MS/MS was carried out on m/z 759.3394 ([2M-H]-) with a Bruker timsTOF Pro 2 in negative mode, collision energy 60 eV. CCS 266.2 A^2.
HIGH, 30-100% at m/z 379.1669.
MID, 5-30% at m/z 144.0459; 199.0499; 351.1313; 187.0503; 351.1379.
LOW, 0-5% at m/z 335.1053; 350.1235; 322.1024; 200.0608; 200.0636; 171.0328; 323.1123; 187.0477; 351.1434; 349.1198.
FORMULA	C22H24N2O4
SMILES	CCOc1ccc(CCNC(=O)c2c[nH]c(=O)c3ccccc23)cc1OCC
